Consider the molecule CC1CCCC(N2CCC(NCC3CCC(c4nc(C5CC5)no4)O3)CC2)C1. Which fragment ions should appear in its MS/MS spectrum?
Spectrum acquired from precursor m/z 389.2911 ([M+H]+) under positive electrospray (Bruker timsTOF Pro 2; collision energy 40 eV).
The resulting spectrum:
(84.082, 19) [C5H10N+] (97.102, 7) [C7H13+] (124.113, 9) [C8H14N+] (180.175, 100) [C12H22N+] (389.292, 3) [C22H37N4O2+]
Ion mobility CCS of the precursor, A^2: 192.3
